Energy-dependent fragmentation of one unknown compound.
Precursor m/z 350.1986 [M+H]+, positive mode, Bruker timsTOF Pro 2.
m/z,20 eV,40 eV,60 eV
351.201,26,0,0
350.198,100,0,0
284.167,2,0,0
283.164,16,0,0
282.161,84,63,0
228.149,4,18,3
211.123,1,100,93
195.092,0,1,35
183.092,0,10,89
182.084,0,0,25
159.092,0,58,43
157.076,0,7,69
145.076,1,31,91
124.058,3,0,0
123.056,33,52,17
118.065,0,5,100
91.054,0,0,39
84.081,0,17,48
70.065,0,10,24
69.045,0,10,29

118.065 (C8H8N+) becomes the base peak at high energy, while 350.198 (C20H24N5O+) holds that role at low energy.
formula	C20H23N5O
smiles	O=C(CCn1cccn1)N1CCCCC1c1nc(-c2ccccc2)c[nH]1
